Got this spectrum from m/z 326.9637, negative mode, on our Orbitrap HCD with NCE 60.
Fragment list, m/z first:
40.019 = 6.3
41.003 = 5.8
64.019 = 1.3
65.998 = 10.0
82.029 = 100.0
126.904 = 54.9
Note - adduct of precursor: [M-H]-. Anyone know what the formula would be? C11H9IN2O2. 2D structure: Cc1oncc1C(=O)Nc1ccc(I)cc1.
